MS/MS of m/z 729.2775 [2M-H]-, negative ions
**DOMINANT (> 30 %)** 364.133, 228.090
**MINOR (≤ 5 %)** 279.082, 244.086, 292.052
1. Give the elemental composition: C17H23N3O4S
2. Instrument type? Bruker timsTOF Pro 2
3. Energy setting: 60 eV
4. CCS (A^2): 255.7
